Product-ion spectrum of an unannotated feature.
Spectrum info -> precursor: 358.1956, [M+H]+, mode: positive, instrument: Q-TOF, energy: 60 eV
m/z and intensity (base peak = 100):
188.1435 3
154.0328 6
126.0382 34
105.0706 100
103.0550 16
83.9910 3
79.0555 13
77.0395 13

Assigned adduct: [M+H]+. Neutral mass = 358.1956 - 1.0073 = 357.1883 Da.
formula_candidates=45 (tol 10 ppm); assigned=C20H27N3OS; error=+2.4 ppm; rdbe=9
Main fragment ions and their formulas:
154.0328 C7H8NOS+, loss of C13H20N2
126.0382 C6H8NS+, loss of C14H20N2O
105.0706 C8H9+, loss of C12H19N3OS
103.0550 C8H7+, loss of C12H21N3OS
79.0555 C6H7+, loss of C14H21N3OS
77.0395 C6H5+, loss of C14H23N3OS; phenyl
Solution: N-[1-(2-phenylethyl)piperidin-4-yl]-2-propyl-1,3-thiazole-5-carboxamide (C20H27N3OS), SMILES CCCc1ncc(C(=O)NC2CCN(CCc3ccccc3)CC2)s1.
